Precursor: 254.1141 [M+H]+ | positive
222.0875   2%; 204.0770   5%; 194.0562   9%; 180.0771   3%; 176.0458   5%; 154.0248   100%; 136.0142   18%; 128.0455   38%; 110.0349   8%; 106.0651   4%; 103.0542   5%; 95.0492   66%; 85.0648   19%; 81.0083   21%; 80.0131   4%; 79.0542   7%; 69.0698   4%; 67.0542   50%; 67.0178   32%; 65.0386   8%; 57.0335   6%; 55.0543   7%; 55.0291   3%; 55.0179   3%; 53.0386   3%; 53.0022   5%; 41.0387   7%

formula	C11H15N3O4
name	5-[2-(1-methoxycyclobutyl)acetamido]-1H-pyrazole-3-carboxylic acid
smiles	COC1(CC(=O)Nc2cc(C(=O)O)[nH]n2)CCC1
instrument	Orbitrap ID-X
collision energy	NCE 60
